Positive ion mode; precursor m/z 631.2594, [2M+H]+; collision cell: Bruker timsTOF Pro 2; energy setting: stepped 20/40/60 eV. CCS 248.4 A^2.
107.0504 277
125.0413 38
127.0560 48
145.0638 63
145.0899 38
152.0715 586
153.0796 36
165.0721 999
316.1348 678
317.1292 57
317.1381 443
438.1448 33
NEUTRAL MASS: 315.1271
FORMULA: C18H18FNO3
FRAGMENTS: 316.1348 C18H19FNO3+, 145.0638 C10H9O+
SMILES: O=C(Cc1cccc(O)c1)NC1CCCOc2c(F)cccc21
